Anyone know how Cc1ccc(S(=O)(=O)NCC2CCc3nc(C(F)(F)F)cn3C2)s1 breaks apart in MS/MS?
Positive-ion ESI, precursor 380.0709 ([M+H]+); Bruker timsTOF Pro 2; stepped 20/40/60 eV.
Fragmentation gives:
85.011 (0.046) (C4H5S+), 97.011 (0.066) (C5H5S+), 113.006 (0.149), 130.034 (0.023), 149.034 (0.034), 150.041 (0.116), 160.973 (0.313) (C5H5O2S2+), 162.969 (0.033), 163.052 (0.056), 164.055 (0.033), 169.057 (0.046) (C8H7F2N2+), 183.073 (0.053) (C9H9F2N2+), 189.064 (0.188) (C8H8F3N2+), 203.079 (0.065) (C9H10F3N2+), 360.064 (0.071) (C14H16F2N3O2S2+), 380.072 (1.000) (C14H17F3N3O2S2+).
Ion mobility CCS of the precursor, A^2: 178.4
